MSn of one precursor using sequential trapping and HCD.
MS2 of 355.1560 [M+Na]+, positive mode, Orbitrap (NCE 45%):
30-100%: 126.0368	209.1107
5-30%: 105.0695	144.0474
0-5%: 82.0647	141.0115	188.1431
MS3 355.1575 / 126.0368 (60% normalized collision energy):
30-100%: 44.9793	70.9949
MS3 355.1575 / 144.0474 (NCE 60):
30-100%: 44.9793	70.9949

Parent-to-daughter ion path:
C17H24N4NaOS+, minus C11H16N3NaO gives C6H8NS+
FORMULA	C17H24N4OS
SMILES	CCc1nc(CN2CCCCC2c2nnc(C3CCC3)o2)cs1
